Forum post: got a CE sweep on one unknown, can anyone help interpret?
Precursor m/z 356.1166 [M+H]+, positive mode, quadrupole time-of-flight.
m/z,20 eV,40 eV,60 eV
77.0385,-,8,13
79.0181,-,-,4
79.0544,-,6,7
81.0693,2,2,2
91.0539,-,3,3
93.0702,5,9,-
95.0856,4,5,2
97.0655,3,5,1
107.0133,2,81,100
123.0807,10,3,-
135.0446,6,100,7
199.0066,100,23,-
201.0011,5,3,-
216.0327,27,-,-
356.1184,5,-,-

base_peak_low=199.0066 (C8H7O4S+); base_peak_high=107.0133 (C6H3O2+)
- MolecularFormula: C16H21NO6S
- Structure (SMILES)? C1COc2c(cccc2S(=O)(=O)NC2CC(O)C23CCOCC3)O1
- State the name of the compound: N-[(1R,3R)-3-hydroxy-7-oxaspiro[3.5]nonan-1-yl]-2,3-dihydro-1,4-benzodioxine-5-sulfonamide
